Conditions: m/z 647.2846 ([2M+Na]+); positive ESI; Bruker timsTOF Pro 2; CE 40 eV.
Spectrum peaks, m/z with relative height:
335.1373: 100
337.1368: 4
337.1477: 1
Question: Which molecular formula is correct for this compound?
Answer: C18H20N2O3
Question: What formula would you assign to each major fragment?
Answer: 335.1373 C18H20N2NaO3+
